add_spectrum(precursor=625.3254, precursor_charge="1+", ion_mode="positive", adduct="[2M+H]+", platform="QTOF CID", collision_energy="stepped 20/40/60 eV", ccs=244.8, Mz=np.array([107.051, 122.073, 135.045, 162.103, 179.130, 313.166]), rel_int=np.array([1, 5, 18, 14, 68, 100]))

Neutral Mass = 312.1586
Formula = C17H20N4O2
Fragments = 313.166 C17H21N4O2+, 179.130 C9H15N4+, 162.103 C9H12N3+, 135.045 C8H7O2+, 122.073 C6H8N3+
Smiles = Cc1cc(O)ccc1C(=O)NCc1nnc(C2CC2)n1C1CC1
